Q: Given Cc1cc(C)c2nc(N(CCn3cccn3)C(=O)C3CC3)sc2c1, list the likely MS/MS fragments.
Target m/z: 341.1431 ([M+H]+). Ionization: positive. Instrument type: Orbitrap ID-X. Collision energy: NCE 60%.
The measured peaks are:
205.080 100
69.033 29
160.075 13
214.043 11
164.053 7
178.069 6
228.059 3
41.039 3
95.060 3
